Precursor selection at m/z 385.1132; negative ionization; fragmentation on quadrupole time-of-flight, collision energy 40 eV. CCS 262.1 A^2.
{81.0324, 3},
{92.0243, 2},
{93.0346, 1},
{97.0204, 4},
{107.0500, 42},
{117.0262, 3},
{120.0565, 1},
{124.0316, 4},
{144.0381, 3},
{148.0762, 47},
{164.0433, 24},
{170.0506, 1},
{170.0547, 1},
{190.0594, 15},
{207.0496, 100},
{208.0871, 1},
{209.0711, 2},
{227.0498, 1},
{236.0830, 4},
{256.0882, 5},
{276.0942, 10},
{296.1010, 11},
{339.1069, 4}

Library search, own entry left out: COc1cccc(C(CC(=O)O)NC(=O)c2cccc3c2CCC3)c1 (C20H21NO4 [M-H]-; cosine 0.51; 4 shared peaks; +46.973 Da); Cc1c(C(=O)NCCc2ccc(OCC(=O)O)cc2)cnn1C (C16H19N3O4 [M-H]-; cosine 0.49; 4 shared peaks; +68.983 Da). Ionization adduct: [M+HCOO]-. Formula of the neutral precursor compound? C15H15F3N4O2. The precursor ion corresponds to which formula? C16H16F3N4O4-. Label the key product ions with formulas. 296.1010 C14H13F3N3O-; 207.0496 C6H6F3N4O-; 164.0433 C5H5F3N3-; 148.0762 C9H10NO-; 107.0500 C7H7O-. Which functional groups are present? urea; benzene ring; pyrazole; trifluoromethyl. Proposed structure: O=C(Nc1cnn(CC(F)(F)F)c1)NC1COc2ccccc2C1.
